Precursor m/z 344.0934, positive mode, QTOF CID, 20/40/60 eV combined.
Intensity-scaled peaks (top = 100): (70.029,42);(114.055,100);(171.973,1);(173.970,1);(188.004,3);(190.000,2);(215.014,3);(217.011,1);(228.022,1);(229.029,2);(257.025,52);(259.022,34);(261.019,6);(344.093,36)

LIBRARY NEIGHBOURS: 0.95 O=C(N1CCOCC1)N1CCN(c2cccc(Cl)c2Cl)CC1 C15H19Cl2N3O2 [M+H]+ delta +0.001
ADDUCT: [M+H]+
FORMULA: C15H19Cl2N3O2
RDBE: 7
GROUPS: aniline nitrogen; urea; benzene ring; piperazine; morpholine; aryl chloride
SMILES: O=C(N1CCOCC1)N1CCN(c2cc(Cl)ccc2Cl)CC1
